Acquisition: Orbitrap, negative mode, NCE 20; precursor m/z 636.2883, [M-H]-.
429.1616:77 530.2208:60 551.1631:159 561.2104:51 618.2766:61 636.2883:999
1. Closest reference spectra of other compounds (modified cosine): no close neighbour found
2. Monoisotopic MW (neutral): 637.2974
3. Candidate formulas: C36H45FNO6P (-2.0 ppm), C38H43N3O4S (-2.9 ppm), C23H47ClF3N9O2S2 (+3.3 ppm), C31H45FN3O8P (+4.3 ppm); 266 CHNOPSFCl formulas within 5 ppm
4. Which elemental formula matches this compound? C38H43N3O4S
5. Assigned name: Fiboflapon
6. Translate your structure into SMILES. CCOc1ccc(-c2ccc(Cn3c(CC(C)(C)C(=O)O)c(SC(C)(C)C)c4cc(OCc5ccc(C)cn5)ccc43)cc2)cn1
